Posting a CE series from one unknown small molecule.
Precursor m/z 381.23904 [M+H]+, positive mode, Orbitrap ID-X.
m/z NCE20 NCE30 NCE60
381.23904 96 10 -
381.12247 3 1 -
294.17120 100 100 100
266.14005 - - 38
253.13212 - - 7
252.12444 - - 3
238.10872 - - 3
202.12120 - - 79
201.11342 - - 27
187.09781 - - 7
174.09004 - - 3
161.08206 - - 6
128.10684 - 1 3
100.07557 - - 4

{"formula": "C21H28N6O", "smiles": "Cc1c(C)n(Cc2ccncc2)c2ncnc(NCCCN3CCOCC3)c12"}
